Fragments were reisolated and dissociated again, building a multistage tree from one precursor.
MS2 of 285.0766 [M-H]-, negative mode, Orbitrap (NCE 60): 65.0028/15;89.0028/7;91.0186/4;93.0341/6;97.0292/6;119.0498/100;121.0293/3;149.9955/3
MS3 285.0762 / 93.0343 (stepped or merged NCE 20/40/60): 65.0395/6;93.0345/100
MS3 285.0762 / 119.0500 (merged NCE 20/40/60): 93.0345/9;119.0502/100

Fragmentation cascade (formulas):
C16H13O5-, minus C10H8O4 gives C6H5O-
C16H13O5-, minus C8H6O4 gives C8H7O-
{"formula": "C16H14O5", "smiles": "COc1cc(O)c2c(c1)OC(c1ccc(O)cc1)CC2=O", "name": "Sakuranetin", "reported_from": "Piper crassinervium, Populus tremuloides, Artemisia campestris, among others"}
